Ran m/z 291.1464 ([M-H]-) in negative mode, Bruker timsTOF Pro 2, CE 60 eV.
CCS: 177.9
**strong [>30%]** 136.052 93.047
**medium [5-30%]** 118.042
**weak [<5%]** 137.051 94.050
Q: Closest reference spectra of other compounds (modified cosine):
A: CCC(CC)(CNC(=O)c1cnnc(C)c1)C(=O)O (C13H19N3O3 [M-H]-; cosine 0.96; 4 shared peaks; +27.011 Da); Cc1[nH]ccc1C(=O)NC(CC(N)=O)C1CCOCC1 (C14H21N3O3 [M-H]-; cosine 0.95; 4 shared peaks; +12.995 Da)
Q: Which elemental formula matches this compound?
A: C14H20N4O3
Q: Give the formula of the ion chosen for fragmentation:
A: C14H19N4O3-
Q: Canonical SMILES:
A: O1CCC(NC(=O)Nc2ccc(C(N)=O)nc2)CC1(C)C
